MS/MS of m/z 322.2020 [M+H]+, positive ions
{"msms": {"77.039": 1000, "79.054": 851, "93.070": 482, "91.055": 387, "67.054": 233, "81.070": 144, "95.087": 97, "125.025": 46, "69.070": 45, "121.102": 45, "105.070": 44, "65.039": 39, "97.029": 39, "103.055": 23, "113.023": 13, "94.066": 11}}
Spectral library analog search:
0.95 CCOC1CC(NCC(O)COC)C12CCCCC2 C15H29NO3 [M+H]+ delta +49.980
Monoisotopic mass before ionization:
321.1940
Elemental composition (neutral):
C18H27NO4
Label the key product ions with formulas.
125.025 C6H5O3+, 95.087 C7H11+, 93.070 C7H9+, 91.055 C7H7+, 81.070 C6H9+, 79.054 C6H7+, 77.039 C6H5+, 67.054 C5H7+
Structure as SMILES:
CCOC1CC(N(C)Cc2cc(=O)c(O)co2)C12CCCCC2
Instrument:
Bruker timsTOF Pro 2
Collision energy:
60 eV
Collision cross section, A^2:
178.9
